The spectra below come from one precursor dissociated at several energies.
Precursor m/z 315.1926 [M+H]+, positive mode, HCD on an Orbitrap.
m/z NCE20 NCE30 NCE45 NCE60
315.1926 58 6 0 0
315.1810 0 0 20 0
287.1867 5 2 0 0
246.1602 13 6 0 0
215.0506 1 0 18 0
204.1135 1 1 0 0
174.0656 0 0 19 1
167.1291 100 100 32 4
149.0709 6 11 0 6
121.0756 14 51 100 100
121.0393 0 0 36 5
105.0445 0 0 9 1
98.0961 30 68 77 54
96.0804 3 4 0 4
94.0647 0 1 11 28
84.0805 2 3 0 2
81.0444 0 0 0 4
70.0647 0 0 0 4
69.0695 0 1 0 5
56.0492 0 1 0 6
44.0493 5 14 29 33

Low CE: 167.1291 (C8H15N4+) most intense. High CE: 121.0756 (C7H9N2+) most intense.
{"fragments": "246.1602 C14H20N3O+, 174.0656 C9H8N3O+, 167.1291 C8H15N4+, 149.0709 C8H9N2O+, 121.0756 C7H9N2+, 121.0393 C6H5N2O+, 98.0961 C6H12N+, 94.0647 C6H8N+", "formula": "C16H22N6O", "smiles": "n1nccn1CC1CCCN(C(=O)C2CCc3cn[nH]c3C2)C1"}
